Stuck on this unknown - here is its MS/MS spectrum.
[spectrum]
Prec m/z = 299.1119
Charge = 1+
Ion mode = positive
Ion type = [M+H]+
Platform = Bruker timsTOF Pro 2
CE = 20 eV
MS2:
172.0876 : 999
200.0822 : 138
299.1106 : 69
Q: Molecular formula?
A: C13H13F3N4O
Q: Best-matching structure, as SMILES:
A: N#Cc1cccnc1N1CCCC1C(=O)NCC(F)(F)F
